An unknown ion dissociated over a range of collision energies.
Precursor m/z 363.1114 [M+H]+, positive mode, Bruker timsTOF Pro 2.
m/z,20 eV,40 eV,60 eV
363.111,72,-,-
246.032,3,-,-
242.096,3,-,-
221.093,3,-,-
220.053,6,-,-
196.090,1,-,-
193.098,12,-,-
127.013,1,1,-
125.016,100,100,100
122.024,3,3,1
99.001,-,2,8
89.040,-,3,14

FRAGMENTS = 125.016 C7H6Cl+; 89.040 C7H5+
FORMULA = C18H19ClN2O4
SMILES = C(NC(=O)c1ccc(=O)n(Cc2ccccc2Cl)c1)(C(=O)O)C(C)C
